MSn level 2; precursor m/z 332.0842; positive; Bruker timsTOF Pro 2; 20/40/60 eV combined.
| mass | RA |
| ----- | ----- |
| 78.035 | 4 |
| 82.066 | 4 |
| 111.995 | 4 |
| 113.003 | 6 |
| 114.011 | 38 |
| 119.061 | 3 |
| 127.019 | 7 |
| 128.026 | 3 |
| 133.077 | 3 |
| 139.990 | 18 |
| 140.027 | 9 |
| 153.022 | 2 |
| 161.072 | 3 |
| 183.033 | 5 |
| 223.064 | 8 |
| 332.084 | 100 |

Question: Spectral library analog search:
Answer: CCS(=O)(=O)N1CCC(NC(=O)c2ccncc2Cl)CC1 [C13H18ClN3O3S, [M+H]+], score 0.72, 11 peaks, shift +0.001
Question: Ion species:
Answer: [M+H]+
Question: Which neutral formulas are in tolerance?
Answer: C18H15ClFNO2 (-1.8 ppm), C11H14F5N3OS (-2.6 ppm), C13H18ClN3O3S (+3.6 ppm), C11H17F3NO5P (-8.2 ppm); 78 CHNOPSFCl formulas within 10 ppm
Question: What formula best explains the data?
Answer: C13H18ClN3O3S
Question: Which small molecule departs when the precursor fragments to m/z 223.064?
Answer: C2H7NO2S
Question: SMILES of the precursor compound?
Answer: CCS(=O)(=O)NC1CCN(C(=O)c2ccncc2Cl)CC1
